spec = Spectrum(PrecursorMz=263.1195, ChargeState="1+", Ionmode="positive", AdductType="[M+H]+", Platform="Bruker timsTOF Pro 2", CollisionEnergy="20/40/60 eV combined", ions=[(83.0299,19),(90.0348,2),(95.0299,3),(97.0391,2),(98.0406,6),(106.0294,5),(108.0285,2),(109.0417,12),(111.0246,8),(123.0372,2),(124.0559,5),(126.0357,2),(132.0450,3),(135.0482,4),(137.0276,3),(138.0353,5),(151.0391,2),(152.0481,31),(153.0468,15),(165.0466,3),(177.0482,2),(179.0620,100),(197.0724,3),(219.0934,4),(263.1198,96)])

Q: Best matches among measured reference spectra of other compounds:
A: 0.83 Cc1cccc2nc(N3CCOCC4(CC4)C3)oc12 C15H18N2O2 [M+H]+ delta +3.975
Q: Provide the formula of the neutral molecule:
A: C14H15FN2O2
Q: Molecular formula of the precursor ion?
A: C14H16FN2O2+
Q: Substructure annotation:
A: benzene ring; aryl fluoride
Q: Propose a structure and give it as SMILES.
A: Fc1cccc2oc(N3CCOCC4(CC4)C3)nc12
